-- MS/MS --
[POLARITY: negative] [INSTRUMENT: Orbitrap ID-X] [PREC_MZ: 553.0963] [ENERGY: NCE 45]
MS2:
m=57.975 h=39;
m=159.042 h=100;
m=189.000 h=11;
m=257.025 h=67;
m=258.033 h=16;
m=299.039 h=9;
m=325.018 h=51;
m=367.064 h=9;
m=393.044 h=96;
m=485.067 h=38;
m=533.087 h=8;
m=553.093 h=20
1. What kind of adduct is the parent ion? [M-H]-
2. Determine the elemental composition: C27H18F4N4O3S
3. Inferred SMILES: FC(F)(F)c1cccc(CC(=O)Nc2cc(Oc3ccc4nc(NC(=O)C5CC5)sc4c3C#N)ccc2F)c1
